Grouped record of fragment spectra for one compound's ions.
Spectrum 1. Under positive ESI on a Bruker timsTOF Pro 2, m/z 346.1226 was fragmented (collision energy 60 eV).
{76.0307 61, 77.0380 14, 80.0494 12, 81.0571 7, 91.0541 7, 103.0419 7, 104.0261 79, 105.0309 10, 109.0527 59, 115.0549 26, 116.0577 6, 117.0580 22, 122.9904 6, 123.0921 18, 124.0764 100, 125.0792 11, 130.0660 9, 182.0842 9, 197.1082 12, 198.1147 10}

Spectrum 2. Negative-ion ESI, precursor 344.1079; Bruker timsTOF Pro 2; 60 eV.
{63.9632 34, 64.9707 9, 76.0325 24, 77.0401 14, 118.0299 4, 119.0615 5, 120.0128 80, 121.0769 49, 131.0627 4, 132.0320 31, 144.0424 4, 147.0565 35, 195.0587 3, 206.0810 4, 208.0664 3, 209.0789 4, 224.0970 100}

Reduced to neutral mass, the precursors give 345.1153 from 346.1226 as [M+H]+; 345.1152 from 344.1079 as [M-H]-.
Formula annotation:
C17H19N3O3S
Fragment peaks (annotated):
from the [M+H]+ precursor, 197.1082 C13H13N2+; 123.0921 C7H11N2+; 91.0541 C7H7+; 80.0494 C5H6N+; 76.0307 C6H4+
Canonical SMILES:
O=S(=O)(NC1CC1)c1cccc(C(=O)Nc2ccncc2CC)c1
